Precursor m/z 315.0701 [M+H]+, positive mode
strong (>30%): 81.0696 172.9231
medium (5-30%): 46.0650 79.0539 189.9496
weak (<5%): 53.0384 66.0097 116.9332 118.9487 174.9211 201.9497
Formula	C13H19BrN2O2
Fragments	172.9231 C5H2BrO2+; 81.0696 C6H9+; 46.0650 C2H8N+
Groups	amide; tertiary amine; furan; aryl bromide
Smiles	CN(C)C1(CNC(=O)c2ccc(Br)o2)CCCC1
Instrument	Orbitrap ID-X
Collision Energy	60% (normalized)
